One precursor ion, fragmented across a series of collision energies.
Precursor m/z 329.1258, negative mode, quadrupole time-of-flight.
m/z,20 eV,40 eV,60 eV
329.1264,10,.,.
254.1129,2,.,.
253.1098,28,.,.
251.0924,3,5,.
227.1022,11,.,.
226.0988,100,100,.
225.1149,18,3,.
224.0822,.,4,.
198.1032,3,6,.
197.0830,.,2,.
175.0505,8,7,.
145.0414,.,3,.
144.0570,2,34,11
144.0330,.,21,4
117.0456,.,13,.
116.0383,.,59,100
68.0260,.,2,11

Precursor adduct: [M-H]-
Give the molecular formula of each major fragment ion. 253.1098 C14H13N4O-, 226.0988 C13H12N3O-, 225.1149 C13H13N4-, 144.0570 C8H6N3-, 68.0260 C2H2N3-
Formula: C16H18N4O4
Proposed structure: COCC1(C(=O)O)CCCN1C(=O)c1ccc(-n2cnnc2)cc1
Putative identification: 2-(methoxymethyl)-1-[4-(4H-1,2,4-triazol-4-yl)benzoyl]pyrrolidine-2-carboxylic acid
